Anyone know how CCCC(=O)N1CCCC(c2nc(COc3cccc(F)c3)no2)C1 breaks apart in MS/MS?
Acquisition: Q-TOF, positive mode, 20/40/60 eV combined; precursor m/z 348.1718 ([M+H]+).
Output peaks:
82.065 ... 48
84.081 ... 1000
95.029 ... 198
97.045 ... 85
100.076 ... 67
112.076 ... 900
122.040 ... 77
125.040 ... 103
138.035 ... 53
140.051 ... 41
150.035 ... 721
154.123 ... 314
167.062 ... 419
168.056 ... 94
182.118 ... 388
235.088 ... 149
249.103 ... 43
261.104 ... 256
278.130 ... 770
348.172 ... 494
